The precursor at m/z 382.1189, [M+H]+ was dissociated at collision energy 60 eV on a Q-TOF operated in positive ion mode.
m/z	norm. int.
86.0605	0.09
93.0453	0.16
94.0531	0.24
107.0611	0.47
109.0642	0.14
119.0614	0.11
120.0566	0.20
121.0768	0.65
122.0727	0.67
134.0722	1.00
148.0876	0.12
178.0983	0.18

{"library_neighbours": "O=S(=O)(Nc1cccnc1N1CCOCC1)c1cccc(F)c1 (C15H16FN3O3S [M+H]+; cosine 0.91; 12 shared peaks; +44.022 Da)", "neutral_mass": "381.1107", "candidate_formulas": "C15H19N5O5S (+2.5 ppm), C11H19N5O10 (-4.1 ppm), C15H22ClF2N3O2S (+7.1 ppm); 133 CHNOPSFCl formulas within 10 ppm", "formula": "C15H19N5O5S", "smiles": "Cn1cc(S(=O)(=O)Nc2cccnc2N2CCOCC2)c(=O)n(C)c1=O"}
